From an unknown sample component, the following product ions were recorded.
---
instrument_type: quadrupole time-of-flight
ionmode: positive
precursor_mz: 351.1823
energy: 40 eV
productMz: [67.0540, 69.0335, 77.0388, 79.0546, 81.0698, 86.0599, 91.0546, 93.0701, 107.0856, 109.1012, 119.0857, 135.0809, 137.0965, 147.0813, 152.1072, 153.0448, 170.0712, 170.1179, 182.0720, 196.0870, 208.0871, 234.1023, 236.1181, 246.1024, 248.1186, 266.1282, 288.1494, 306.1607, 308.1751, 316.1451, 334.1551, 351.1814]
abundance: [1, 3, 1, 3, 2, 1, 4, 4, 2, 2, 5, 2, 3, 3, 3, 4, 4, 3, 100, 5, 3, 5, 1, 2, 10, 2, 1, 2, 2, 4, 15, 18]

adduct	[M+H]+
precursor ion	C20H23N4O2+
fragments	334.1551 C20H20N3O2+, 248.1186 C16H14N3+, 182.0720 C11H8N3+
formula	C20H22N4O2
rdbe	12
smiles	N#Cc1cc(N2CCC(C3OCCC3C(N)=O)CC2)nc2ccccc12
name	(2R,3S)-2-[1-(4-cyanoquinolin-2-yl)piperidin-4-yl]oxolane-3-carboxamide
